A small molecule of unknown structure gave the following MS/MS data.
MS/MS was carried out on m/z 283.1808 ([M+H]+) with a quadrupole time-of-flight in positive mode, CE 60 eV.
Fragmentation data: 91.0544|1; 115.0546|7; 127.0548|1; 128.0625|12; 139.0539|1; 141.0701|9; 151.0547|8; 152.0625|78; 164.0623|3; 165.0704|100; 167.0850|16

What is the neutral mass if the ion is [M+H]+? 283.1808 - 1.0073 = 282.1735 Da.
Searched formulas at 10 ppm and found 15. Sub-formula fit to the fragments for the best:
C18H22N2O +1.1 ppm, 93%
C10H26N4O3S +3.4 ppm, 8%
C11H19FN8 +6.6 ppm, 88%
Fragment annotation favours C18H22N2O, with a +1.1 ppm error and RDBE of 9.
With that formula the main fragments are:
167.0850 C13H11+, loss of C5H12N2O
165.0704 C13H9+, loss of C5H14N2O
152.0625 C12H8+, loss of C6H15N2O
151.0547 C12H7+, loss of C6H16N2O
Q: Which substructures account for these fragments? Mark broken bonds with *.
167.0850 *Cc1cccc(-c2ccccc2)c1
165.0704 *Cc1cccc(-c2ccccc2)c1
152.0625 *c1cccc(-c2ccccc2)c1
151.0547 *c1cccc(-c2ccccc2)c1
These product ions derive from CC(C)NC(=O)CNCc1cccc(-c2ccccc2)c1, molecular formula C18H22N2O.
